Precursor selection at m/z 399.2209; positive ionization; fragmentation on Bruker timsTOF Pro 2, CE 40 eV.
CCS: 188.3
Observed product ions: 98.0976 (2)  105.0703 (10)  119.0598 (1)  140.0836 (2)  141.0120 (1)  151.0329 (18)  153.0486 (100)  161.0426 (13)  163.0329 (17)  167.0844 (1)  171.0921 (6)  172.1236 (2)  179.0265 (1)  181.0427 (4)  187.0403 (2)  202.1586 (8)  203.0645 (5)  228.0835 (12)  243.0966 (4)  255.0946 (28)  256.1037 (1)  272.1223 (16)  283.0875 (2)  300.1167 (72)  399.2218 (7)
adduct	[M+H]+
formula	C22H30N4OS
smiles	O=C(NCc1cccc(CN2CCCCCC2)c1)C1CCCN1c1nccs1
